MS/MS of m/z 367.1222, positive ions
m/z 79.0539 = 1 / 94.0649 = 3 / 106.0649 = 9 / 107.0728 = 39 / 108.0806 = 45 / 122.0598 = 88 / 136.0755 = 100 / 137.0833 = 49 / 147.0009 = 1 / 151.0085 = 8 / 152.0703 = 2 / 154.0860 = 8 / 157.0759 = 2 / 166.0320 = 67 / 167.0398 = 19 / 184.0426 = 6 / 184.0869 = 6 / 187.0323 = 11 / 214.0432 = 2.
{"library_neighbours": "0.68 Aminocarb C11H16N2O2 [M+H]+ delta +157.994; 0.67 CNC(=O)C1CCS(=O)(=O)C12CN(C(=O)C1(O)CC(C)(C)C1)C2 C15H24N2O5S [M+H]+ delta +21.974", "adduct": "[M+H]+", "candidate_formulas": "C15H23FO7S (+0.2 ppm), C19H18N4O2S (-0.3 ppm), C10H20FN8O2PS (-0.6 ppm), C14H18F4N4OS (+3.2 ppm); 58 CHNOPSFCl formulas within 5 ppm", "formula": "C19H18N4O2S", "fragments": "166.0320 C8H8NOS+; 136.0755 C8H10NO+; 122.0598 C7H8NO+", "class": "Sulfinylbenzimidazoles", "smiles": "COc1ccnc(C[S+]([O-])c2nc3ccc(-n4cccc4)cc3[nH]2)c1C", "name": "(4-methoxy-3-methylpyridin-2-yl)methyl-oxido-(5-pyrrol-1-yl-1H-benzimidazol-2-yl)sulfanium", "instrument": "Orbitrap ID-X", "collision_energy": "NCE 60%"}
